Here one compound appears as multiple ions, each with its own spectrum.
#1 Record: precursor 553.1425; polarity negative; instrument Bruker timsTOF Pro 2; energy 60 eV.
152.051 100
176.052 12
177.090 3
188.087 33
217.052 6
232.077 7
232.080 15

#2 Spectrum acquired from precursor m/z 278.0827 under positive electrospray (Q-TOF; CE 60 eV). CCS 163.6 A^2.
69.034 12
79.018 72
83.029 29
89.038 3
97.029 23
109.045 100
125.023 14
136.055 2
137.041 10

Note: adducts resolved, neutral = 277.0749 from 553.1425 as [2M-H]-, 277.0754 from 278.0827 as [M+H]+.
1. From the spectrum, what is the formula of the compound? C14H12FNO4
2. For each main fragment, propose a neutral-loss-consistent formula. from the [2M-H]- precursor, 188.087 C12H11FN-; 152.051 C8H7FNO-
3. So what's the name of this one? 5-{[(3-fluoro-5-methylphenyl)formamido]methyl}furan-2-carboxylic acid
4. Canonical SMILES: Cc1cc(F)cc(C(=O)NCc2ccc(C(=O)O)o2)c1
